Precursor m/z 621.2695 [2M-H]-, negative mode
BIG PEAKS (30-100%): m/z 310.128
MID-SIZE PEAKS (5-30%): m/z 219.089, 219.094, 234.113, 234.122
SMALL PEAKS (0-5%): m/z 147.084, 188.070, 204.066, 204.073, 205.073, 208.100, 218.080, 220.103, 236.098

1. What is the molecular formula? C15H21NO6
2. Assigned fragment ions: 310.128 C15H20NO6-, 234.113 C13H16NO3-, 204.066 C11H10NO3-
3. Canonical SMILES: COCCN(CC(=O)O)C(=O)c1cc(OC)c(C)c(OC)c1
4. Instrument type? Bruker timsTOF Pro 2
5. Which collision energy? 40 eV
6. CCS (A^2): 248.8
